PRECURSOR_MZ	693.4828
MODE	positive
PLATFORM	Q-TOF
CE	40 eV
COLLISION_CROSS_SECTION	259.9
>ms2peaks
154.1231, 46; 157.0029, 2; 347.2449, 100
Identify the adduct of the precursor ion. [2M+H]+. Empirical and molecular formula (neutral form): C19H30N4O2. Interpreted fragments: 347.2449 C19H31N4O2+, 154.1231 C9H16NO+. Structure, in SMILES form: O=C(C1COCCN1C1CCCC1)N1CCC(Cn2cccn2)CC1.
